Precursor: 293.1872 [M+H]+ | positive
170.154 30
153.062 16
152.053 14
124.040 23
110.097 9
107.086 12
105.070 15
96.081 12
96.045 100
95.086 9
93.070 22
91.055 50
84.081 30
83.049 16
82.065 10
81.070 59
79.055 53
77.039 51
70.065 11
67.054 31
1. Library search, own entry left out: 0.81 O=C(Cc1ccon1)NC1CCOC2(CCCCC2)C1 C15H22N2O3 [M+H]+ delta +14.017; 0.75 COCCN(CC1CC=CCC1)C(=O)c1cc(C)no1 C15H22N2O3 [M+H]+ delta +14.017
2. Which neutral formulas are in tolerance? C16H24N2O3 (+4.2 ppm), C11H25ClN6O (+7.1 ppm), C21H24O (-9.6 ppm); 14 CHNOPSFCl formulas within 10 ppm
3. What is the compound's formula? C16H24N2O3
4. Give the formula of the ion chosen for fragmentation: C16H25N2O3+
5. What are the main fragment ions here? 96.045 C5H6NO+, 91.055 C7H7+, 81.070 C6H9+, 79.055 C6H7+, 77.039 C6H5+
6. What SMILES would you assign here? Cc1cc(CC(=O)N2CCCC(C3CCOCC3)C2)no1
7. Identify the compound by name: 2-(5-methyl-1,2-oxazol-3-yl)-1-[3-(oxan-4-yl)piperidin-1-yl]ethan-1-one
8. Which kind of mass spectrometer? Bruker timsTOF Pro 2
9. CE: 60 eV
10. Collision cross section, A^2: 172.3
